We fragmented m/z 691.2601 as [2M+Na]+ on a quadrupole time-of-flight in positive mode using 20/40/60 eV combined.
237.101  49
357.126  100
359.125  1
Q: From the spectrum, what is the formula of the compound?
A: C17H22N2O3S
Q: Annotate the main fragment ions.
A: 237.101 C13H14N2NaO+
Q: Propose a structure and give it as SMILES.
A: C=CCN(Cc1coc(-c2ccccc2)n1)S(=O)(=O)C(C)(C)C
